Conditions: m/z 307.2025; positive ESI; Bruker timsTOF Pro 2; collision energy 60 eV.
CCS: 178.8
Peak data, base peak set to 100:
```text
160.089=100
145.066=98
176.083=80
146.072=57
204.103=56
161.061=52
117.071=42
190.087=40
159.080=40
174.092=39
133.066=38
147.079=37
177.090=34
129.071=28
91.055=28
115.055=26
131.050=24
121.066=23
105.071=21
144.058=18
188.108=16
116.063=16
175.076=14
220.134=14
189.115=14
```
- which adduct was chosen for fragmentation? [M+H]+
- Neutral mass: 306.1943
- Which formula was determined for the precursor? C17H27N2O3+
- Interpreted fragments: 204.103 C12H14NO2+, 176.083 C11H12O2+, 160.089 C11H12O+, 146.072 C10H10O+, 145.066 C10H9O+
- What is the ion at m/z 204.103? C12H14NO2+
- Neutral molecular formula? C17H26N2O3
- Which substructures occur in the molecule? amide; methoxy; tertiary amine; benzene ring
- Structure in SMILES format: CCNC(=O)CCN1CCc2cc(OC)c(OC)cc2CC1
